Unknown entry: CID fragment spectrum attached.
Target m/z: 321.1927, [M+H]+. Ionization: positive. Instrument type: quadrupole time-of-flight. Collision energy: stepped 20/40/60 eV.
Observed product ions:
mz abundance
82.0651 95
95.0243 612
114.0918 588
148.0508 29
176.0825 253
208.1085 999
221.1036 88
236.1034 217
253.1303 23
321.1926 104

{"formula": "C16H24N4O3", "smiles": "COCC1(C(N)=O)CCCN1C(=O)c1ccnn1C1CCCC1"}
